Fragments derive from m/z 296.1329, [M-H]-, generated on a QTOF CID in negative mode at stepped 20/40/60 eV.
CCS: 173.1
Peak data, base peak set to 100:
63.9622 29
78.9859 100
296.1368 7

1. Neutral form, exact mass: 297.1399
2. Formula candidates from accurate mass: C15H23NO3S (+1.0 ppm), C13H25F2NS2 (+1.8 ppm), C9H24N5O2PS (+4.5 ppm), C11H22F2N3O2P (-5.4 ppm), C12H25Cl2N3O (+9.1 ppm); 21 CHNOPSFCl formulas within 10 ppm
3. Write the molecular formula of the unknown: C15H23NO3S
4. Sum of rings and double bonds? 5
5. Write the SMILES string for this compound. CCC(Cc1ccc(C)cc1)NC(=O)CCS(C)(=O)=O
